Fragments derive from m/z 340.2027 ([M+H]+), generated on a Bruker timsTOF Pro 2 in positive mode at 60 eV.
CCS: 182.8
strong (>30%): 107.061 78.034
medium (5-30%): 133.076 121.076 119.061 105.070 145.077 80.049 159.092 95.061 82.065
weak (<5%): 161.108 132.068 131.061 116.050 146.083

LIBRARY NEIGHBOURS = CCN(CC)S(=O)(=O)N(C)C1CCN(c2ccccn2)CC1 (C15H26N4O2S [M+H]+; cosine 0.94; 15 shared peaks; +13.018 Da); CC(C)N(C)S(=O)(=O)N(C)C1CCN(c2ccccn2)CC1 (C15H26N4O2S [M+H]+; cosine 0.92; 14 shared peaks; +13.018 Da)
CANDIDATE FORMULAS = C20H25N3O2 (+2.2 ppm), C13H30N3O5P (+9.2 ppm), C18H24F3N3 (+9.4 ppm); 29 CHNOPSFCl formulas within 10 ppm
FORMULA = C20H25N3O2
NAME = 2-(2,5-dimethylphenoxy)-N-[1-(pyridin-2-yl)piperidin-4-yl]acetamide
SMILES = Cc1ccc(C)c(OCC(=O)NC2CCN(c3ccccn3)CC2)c1
